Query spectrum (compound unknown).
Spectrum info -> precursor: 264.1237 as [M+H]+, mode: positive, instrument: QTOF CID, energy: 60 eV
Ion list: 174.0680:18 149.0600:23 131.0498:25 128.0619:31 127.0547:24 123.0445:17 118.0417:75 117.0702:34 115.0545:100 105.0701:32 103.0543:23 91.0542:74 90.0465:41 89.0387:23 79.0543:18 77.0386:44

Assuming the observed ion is [M+H]+, M is 264.1237 - 1.0073 = 263.1164 Da.
Against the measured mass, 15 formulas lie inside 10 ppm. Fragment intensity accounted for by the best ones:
C14H17NO4 +2.5 ppm, 100%
C8H18N5O3P +6.5 ppm, 92%
C12H14FN5O -6.9 ppm, 90%
C7H14FN7O3 +8.4 ppm, 96%
C14H18ClN3 -9.5 ppm, 90%
C14H17NO4 was retained as the molecular formula: +2.5 ppm, RDBE 7, best fragment agreement.
Assigned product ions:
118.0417 C8H6O+, loss of C6H12NO3
117.0702 C9H9+, loss of C5H9NO4
115.0545 C9H7+, loss of C5H11NO4
105.0701 C8H9+, loss of C6H9NO4
91.0542 C7H7+, loss of C7H11NO4; benzyl/tropylium
90.0465 C7H6+, loss of C7H12NO4
77.0386 C6H5+, loss of C8H13NO4; phenyl
Everything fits O=C(O)CN1CCCC1c1cccc2c1OCCO2, a C14H17NO4 molecule.
Note: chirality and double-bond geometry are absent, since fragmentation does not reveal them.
